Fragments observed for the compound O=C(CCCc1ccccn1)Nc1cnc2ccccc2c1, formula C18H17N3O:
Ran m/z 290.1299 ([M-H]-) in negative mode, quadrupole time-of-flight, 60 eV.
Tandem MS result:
116.051 71
141.046 7
143.062 100
Collision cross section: 174.8
